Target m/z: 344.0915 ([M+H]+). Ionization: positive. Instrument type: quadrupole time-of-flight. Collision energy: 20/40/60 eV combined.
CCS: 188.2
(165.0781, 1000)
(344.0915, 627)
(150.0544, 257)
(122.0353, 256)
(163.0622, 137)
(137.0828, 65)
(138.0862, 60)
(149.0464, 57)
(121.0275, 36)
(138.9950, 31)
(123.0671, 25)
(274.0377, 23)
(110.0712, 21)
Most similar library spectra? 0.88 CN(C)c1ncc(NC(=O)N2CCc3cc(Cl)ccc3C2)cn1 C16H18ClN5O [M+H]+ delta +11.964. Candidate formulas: C16H14ClN5O2 (+1.8 ppm), C10H18FN3O7S (-2.1 ppm), C16H22ClNOS2 (+3.2 ppm), C8H18ClF4N5OS (-4.2 ppm), C14H18NO7P (+6.2 ppm); 88 CHNOPSFCl formulas within 10 ppm. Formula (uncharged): C16H14ClN5O2. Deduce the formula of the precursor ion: C16H15ClN5O2+. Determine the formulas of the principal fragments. 163.0622 C7H7N4O+, 149.0464 C6H5N4O+, 137.0828 C6H9N4+, 122.0353 C5H4N3O+. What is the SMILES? CN(C)c1ncc(NC(=O)c2cc(-c3cccc(Cl)c3)on2)cn1.
